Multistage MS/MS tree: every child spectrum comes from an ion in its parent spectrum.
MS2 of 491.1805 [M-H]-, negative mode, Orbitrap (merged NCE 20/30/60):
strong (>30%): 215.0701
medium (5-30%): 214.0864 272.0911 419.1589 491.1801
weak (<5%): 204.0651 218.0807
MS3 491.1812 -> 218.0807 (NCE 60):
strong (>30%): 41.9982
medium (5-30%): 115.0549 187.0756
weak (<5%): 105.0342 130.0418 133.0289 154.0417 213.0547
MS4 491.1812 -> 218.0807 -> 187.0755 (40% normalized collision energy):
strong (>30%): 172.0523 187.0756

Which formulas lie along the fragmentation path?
C27H27N2O7- -(C15H15NO4)-> C12H12NO3- -(HNO)-> C12H11O2-
Formula: C27H28N2O7
Smiles: Cc1cc(OCC(=O)NC(Cc2ccccc2)C(=O)NCCC(=O)O)c2c3c(c(=O)oc2c1)CCC3
Name: EiM07-17368
